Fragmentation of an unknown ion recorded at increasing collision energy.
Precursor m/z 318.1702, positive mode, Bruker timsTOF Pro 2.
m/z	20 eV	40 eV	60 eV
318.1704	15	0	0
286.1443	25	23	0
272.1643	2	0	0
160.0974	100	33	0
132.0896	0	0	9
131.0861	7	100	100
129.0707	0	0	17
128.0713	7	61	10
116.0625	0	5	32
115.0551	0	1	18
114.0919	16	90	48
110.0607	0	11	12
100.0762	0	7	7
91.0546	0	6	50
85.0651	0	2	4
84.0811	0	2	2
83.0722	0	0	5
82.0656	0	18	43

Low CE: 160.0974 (C7H14NO3+) most intense. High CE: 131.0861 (C10H11+) most intense.
Q: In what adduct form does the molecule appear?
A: [M+H]+
Q: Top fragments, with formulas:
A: 286.1443 C17H20NO3+, 160.0974 C7H14NO3+, 131.0861 C10H11+, 129.0707 C10H9+, 128.0713 C6H10NO2+, 116.0625 C9H8+, 115.0551 C9H7+, 114.0919 C6H12NO+
Q: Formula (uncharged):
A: C18H23NO4
Q: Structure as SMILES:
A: COCC1(C(=O)O)CCCN1C(=O)Cc1ccc2c(c1)CCC2
